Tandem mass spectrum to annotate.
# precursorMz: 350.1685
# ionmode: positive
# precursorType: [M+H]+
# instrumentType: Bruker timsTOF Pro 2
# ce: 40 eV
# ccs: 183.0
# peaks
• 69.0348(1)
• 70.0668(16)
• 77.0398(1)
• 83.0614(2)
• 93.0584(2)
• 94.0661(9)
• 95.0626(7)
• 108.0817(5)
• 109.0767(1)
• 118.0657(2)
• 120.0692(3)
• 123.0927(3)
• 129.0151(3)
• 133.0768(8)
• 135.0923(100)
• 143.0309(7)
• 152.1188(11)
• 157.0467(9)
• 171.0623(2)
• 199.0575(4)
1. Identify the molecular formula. C18H21F2N3O2
2. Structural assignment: Cn1cc(C2CCCN2C(=O)CCCOc2ccc(F)cc2F)cn1
